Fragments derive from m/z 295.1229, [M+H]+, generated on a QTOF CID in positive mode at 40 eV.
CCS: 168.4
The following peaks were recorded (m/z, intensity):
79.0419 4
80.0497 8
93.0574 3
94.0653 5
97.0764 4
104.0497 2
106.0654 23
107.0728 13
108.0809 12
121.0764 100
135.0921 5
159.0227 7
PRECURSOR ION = C13H19N4O2S+
FORMULA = C13H18N4O2S
RDBE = 7
GROUPS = sulfonamide, pyridine, pyrazole
SMILES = Cc1c(S(=O)(=O)N(C)C(C)c2cccnc2)cnn1C
